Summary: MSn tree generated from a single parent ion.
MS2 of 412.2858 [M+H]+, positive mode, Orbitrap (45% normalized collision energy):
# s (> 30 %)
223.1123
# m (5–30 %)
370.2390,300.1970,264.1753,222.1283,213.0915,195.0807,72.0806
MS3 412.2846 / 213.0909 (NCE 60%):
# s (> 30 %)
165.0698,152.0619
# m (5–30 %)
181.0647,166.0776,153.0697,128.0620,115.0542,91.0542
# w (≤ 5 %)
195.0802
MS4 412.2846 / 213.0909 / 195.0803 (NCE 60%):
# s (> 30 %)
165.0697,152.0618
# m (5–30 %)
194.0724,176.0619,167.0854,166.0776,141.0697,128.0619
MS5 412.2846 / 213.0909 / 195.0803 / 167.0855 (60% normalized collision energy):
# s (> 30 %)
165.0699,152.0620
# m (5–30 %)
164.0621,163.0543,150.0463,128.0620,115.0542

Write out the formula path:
C26H38NO3+, minus C12H25NO gives C14H13O2+, minus H2O gives C14H11O+, minus CO gives C13H11+
Formula: C26H37NO3
Smiles: CC(C)N(CCC(c1ccccc1)c1cc(CO)ccc1OC(=O)C(C)C)C(C)C
Name: Fesoterodine
